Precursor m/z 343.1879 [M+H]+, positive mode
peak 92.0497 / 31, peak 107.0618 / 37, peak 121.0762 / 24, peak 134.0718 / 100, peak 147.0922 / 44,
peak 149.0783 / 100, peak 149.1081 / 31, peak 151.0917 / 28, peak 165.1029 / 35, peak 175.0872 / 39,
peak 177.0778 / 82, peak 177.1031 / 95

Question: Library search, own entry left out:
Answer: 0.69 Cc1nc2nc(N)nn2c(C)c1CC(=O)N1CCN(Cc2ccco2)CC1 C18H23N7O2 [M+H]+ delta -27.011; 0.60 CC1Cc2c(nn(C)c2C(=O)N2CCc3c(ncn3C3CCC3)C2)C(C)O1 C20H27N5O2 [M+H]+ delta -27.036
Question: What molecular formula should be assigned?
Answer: C17H22N6O2
Question: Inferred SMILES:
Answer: c12c(nn(C)c1C(=O)N1CCc3cnc(N)nc3C1)C(C)OC(C)C2
Question: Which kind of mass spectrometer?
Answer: Bruker timsTOF Pro 2
Question: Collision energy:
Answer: 40 eV
Question: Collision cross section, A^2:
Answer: 183.1
